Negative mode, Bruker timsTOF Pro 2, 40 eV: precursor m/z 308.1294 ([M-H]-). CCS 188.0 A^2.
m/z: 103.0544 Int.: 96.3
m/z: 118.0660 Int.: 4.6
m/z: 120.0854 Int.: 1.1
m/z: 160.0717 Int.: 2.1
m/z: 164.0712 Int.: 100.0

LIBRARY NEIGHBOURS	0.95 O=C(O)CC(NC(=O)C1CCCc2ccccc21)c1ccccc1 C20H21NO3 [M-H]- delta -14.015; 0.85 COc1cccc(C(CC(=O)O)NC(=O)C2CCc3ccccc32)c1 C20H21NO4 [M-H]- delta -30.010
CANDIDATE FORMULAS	C19H19NO3 (+0.6 ppm), C12H16FN7O2 (+5.6 ppm), C10H24N5O2PS (-7.0 ppm); 33 CHNOPSFCl formulas within 10 ppm
FORMULA	C19H19NO3
GROUPS	carboxylic acid; amide; benzene ring
SMILES	c1ccc2c(c1)C(C(=O)NC(CC(=O)O)c1ccccc1)CC2
